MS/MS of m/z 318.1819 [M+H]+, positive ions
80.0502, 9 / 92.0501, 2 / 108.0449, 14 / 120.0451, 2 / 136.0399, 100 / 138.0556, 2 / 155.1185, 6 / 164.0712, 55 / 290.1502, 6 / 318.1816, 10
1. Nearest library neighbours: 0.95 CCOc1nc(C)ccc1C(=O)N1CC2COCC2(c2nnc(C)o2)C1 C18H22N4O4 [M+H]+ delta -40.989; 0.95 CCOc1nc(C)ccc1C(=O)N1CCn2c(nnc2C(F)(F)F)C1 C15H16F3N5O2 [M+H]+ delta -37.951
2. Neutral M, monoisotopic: 317.1739
3. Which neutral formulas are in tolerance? C12H26F3N3OS (-0.8 ppm), C8H25FN7O3P (+1.8 ppm), C17H23N3O3 (+2.2 ppm); 22 CHNOPSFCl formulas within 10 ppm
4. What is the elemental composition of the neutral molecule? C17H23N3O3
5. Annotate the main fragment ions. 290.1502 C15H20N3O3+, 164.0712 C9H10NO2+, 155.1185 C8H15N2O+, 136.0399 C7H6NO2+, 108.0449 C6H6NO+, 80.0502 C5H6N+
6. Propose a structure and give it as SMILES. c1(C(=O)N2CCCC3C(=O)N(C)CC32)ccc(C)nc1OCC
7. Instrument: Bruker timsTOF Pro 2
8. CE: stepped 20/40/60 eV
9. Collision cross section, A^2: 178.2
